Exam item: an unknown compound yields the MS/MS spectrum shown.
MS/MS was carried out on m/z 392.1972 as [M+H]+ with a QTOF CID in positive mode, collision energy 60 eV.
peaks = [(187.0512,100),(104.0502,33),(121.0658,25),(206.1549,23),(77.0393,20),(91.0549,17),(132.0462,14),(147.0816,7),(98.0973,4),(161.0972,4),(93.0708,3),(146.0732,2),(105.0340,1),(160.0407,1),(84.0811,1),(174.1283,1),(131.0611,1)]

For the [M+H]+ case the neutral comes to 392.1972 - 1.0073 = 391.1899 Da.
Considering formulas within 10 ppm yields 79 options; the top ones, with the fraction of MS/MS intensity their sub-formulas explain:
C23H25N3O3 +0.8 ppm, 100%
C16H25N9OS -0.9 ppm, 100%
C20H26FN3O4 -2.1 ppm, 100%
Candidate C23H25N3O3 preferred (+0.8 ppm, RDBE 13); candidates such as C16H25N9OS achieve the same coverage only with more heteroatom kinds.
Fragment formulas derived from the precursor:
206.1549 C13H20NO+, loss of C10H6N2O2
187.0512 C10H7N2O2+, loss of C13H19NO
147.0816 C10H11O+, loss of C13H15N3O2
121.0658 C8H9O+, loss of C15H17N3O2
104.0502 C7H6N+, loss of C16H20N2O3
91.0549 C7H7+, loss of C16H19N3O3; benzyl/tropylium
77.0393 C6H5+, loss of C17H21N3O3; phenyl
Which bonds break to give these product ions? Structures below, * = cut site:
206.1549 *N1CCC(Cc2ccccc2OC)CC1
187.0512 *C(=O)c1nn(-c2ccccc2)cc1O
121.0658 *Cc1ccccc1OC
91.0549 *Cc1ccccc1*
So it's C1(Cc2ccccc2OC)CCN(C(=O)c2nn(-c3ccccc3)cc2O)CC1, which fits C23H25N3O3.
